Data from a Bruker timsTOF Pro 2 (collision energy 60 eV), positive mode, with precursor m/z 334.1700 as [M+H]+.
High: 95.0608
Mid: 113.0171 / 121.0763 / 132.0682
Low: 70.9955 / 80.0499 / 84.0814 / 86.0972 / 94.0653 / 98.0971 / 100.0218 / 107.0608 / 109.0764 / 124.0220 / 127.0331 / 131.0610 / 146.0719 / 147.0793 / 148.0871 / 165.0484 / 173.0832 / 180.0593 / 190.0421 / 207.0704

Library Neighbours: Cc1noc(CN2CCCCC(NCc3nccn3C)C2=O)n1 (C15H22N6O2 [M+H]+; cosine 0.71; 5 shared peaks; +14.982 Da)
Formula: C16H23N5OS
Fragments: 207.0704 C9H11N4S+, 165.0484 C8H9N2S+, 121.0763 C7H9N2+, 113.0171 C4H5N2S+, 95.0608 C5H7N2+, 86.0972 C5H12N+
Smiles: Cn1cc(CCC(=O)Nc2nc(CN3CCCCC3)cs2)cn1
